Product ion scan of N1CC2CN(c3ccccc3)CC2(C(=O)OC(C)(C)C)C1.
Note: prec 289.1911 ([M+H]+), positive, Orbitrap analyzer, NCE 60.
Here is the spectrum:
186.0912 (rel. 1.00)
170.0963 (rel. 0.05)
158.0962 (rel. 0.36)
143.0727 (rel. 0.08)
120.0805 (rel. 0.08)
110.0598 (rel. 0.09)
106.0648 (rel. 0.13)
104.0492 (rel. 0.10)
82.0648 (rel. 0.09)
67.0539 (rel. 0.07)
57.0696 (rel. 0.06)
44.0493 (rel. 0.13)
